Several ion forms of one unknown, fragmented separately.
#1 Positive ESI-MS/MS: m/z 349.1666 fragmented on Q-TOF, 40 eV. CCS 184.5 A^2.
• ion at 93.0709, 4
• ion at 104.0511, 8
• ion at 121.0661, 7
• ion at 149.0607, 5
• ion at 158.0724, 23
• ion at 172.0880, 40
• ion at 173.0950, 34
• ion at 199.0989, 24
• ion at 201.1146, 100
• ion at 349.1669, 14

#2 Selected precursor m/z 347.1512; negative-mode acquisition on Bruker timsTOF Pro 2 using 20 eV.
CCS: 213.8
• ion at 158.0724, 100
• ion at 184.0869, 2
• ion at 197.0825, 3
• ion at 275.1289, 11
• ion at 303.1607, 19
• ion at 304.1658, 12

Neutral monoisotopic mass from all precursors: 348.1593 from 349.1666 as [M+H]+; 348.1585 from 347.1512 as [M-H]-.
Formula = C20H20N4O2
Fragments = from the [M-H]- precursor, 303.1607 C19H19N4-; 275.1289 C17H15N4-; 158.0724 C9H8N3-
Smiles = Cc1ccccc1C(C(=O)O)N1CCn2c(nnc2-c2ccccc2)C1
Name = 2-(2-methylphenyl)-2-{3-phenyl-5H,6H,7H,8H-[1,2,4]triazolo[4,3-a]pyrazin-7-yl}acetic acid
